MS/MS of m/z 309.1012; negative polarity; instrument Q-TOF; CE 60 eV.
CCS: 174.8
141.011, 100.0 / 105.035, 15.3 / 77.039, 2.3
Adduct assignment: [M-H]-. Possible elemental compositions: C15H19ClN2O3 (+0.2 ppm), C12H22O7S (-0.5 ppm), C8H13F3N8O2 (-9.3 ppm); 42 CHNOPSFCl formulas within 10 ppm. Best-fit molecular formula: C15H19ClN2O3. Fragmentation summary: 141.011 C7H6ClO-, 105.035 C7H5O-. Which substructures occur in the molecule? amide, lactam, benzene ring, aryl chloride. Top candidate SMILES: Cc1cc(Cl)ccc1OC(C)C(=O)NC1CCC(=O)NC1.
